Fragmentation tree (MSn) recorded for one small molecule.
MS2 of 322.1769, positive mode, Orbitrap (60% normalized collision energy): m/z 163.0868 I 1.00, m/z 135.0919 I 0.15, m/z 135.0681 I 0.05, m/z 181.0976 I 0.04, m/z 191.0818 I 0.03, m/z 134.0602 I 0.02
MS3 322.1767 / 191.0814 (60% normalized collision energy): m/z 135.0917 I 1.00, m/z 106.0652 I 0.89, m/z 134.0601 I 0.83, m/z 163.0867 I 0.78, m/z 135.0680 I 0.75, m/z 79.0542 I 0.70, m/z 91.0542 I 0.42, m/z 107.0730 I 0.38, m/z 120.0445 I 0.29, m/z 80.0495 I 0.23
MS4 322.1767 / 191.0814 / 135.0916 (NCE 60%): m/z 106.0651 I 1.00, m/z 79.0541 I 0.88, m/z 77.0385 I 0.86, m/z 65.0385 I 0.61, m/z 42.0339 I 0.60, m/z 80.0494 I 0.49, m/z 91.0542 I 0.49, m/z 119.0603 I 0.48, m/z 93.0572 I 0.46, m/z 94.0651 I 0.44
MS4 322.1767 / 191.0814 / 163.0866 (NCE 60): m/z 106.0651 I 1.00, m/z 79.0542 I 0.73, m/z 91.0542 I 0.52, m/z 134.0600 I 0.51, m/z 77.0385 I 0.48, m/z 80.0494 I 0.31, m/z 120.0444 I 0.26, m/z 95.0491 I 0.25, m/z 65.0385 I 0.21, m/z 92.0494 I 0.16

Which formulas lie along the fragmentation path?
C16H24N3O4+, minus C6H13NO2 gives C10H11N2O2+, minus C2O2 gives C8H11N2+
C16H24N3O4+, minus C6H13NO2 gives C10H11N2O2+, minus CO gives C9H11N2O+
{"adduct": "[M+H]+", "formula": "C16H23N3O4", "smiles": "CCC(C)C(NC(=O)Cn1nc2c(cc1=O)CCCC2)C(=O)O"}
